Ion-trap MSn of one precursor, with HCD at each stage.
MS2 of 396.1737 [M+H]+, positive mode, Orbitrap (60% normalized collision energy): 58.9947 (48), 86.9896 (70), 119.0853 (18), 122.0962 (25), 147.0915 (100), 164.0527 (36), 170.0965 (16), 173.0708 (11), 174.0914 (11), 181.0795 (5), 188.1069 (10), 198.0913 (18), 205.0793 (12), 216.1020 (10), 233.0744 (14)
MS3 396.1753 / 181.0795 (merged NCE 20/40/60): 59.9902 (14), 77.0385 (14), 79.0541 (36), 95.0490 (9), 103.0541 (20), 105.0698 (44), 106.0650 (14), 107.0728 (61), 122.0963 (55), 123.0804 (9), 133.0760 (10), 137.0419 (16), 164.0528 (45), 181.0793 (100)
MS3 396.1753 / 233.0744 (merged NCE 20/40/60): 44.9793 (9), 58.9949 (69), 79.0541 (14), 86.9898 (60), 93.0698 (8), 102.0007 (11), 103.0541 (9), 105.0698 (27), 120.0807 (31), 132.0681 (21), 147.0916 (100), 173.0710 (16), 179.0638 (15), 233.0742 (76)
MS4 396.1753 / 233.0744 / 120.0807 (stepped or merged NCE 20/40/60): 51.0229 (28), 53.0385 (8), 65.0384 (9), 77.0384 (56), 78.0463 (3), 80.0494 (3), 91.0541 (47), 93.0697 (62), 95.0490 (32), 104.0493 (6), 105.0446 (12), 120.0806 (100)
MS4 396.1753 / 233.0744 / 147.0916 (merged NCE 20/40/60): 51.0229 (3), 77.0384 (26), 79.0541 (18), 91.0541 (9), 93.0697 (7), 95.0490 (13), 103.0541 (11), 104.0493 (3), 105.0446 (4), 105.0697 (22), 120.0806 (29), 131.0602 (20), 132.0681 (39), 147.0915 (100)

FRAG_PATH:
C22H26N3O2S+, minus C13H13NO2 gives C9H13N2S+
C22H26N3O2S+, minus C10H13NO gives C12H13N2OS+, minus C4H3NOS gives C8H10N+
C22H26N3O2S+, minus C10H13NO gives C12H13N2OS+, minus C3H2OS gives C9H11N2+
1. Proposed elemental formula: C22H25N3O2S
2. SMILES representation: Cc1cc(C)c(NC(=O)CC2SC(Nc3ccc(C)c(C)c3)=NC2=O)c(C)c1
